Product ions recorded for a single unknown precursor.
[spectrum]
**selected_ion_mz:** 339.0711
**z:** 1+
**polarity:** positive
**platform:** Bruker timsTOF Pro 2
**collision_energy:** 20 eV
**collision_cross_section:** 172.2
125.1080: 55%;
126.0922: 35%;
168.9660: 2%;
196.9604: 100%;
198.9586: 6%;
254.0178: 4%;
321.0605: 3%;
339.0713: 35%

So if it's [M+H]+, the molecule itself is 339.0711 - 1.0073 = 338.0638 Da.
Allowing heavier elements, C15H19BrN2O2 fits at +2.5 ppm (RDBE 7).
Fragments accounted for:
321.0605 C15H18BrN2O+, loss of water (H2O)
254.0178 C11H13BrNO+, loss of C4H7NO
196.9604 C8H6BrO+, loss of C7H14N2O
126.0922 C7H12NO+, loss of C8H8BrNO
125.1080 C7H13N2+, loss of C8H7BrO2
Annotation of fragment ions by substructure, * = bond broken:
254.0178 *CC(C)NC(=O)c1cccc(Br)c1C
196.9604 *C(=O)c1cccc(Br)c1C
126.0922 *C(C)CN1CCCC1=O
Verdict: Cc1c(Br)cccc1C(=O)NC(C)CN1CCCC1=O (formula C15H19BrN2O2).
